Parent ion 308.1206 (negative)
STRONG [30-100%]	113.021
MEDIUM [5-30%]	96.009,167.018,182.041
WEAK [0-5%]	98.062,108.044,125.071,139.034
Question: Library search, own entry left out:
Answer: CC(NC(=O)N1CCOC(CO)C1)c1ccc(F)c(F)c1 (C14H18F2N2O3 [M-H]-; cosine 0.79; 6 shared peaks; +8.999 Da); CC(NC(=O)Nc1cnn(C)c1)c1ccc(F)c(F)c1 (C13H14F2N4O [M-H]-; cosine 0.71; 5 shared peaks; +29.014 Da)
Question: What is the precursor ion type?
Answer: [M-H]-
Question: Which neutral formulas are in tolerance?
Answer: C12H24ClN3O2S (+0.3 ppm), C8H14F3N9O (+1.7 ppm), C15H17F2N3O2 (-3.3 ppm), C13H25ClNO3P (+5.9 ppm), C8H20ClN9S (+9.0 ppm); 33 CHNOPSFCl formulas within 10 ppm
Question: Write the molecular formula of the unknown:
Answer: C15H17F2N3O2
Question: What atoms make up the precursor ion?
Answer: C15H16F2N3O2-
Question: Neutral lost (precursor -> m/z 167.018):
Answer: C7H13N2O
Question: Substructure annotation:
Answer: urea, benzene ring, aryl fluoride
Question: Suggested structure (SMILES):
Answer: CCc1cc(CNC(=O)NC(C)c2ccc(F)c(F)c2)on1
Question: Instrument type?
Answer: Bruker timsTOF Pro 2
Question: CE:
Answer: 40 eV
Question: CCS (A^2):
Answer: 172.2
